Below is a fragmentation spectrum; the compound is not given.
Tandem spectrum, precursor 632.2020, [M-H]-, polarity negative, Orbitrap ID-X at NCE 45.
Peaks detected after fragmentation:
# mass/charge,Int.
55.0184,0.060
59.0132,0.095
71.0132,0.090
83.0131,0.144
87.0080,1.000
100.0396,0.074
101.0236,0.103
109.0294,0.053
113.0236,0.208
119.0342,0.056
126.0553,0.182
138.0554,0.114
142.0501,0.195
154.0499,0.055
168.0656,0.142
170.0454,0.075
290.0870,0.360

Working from [M-H]-: M = 632.2020 + 1.0073 = 633.2093 Da.
Within 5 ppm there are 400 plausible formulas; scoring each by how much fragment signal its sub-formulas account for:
C25H33F2N5O12 -0.2 ppm, 100%
C21H29F6N9O7 -0.2 ppm, 100%
C27H39NO14S +0.2 ppm, 100%
C29H28FN9O7 -0.5 ppm, 100%
C23H39NO19 -3.7 ppm, 100%
Equal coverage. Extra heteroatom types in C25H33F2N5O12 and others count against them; C23H39NO19 stands (-3.7 ppm, RDBE 5).
The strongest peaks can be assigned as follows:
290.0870 C11H16NO8-, loss of C12H22O11
142.0501 C6H8NO3-, loss of C17H30O16
126.0553 C6H8NO2-, loss of C17H30O17
113.0236 C5H5O3-, loss of C18H33NO16; hexuronic-acid or hexose ring fragment
87.0080 C3H3O3-, loss of C20H35NO16
Give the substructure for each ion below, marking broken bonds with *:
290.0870 *C1(C(=O)O)CC(O)C(NC(C)=O)C(C(O)C(O)CO)O1
87.0080 *C(O)C(O)C=O
Compound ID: 3'-Sialyllactose; molecular formula C23H39NO19; SMILES CC(=O)NC1C(O)CC(OC2C(O)C(CO)OC(OC(C(O)CO)C(O)C(O)C=O)C2O)(C(=O)O)OC1C(O)C(O)CO
The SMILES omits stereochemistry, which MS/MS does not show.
